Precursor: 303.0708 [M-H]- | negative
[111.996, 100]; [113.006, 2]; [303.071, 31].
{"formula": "C16H14ClFN2O", "smiles": "c1cc(F)ccc1C1(CNC(=O)c2ccncc2Cl)CC1", "instrument": "Bruker timsTOF Pro 2", "collision_energy": "20 eV", "ccs": "169.9"}
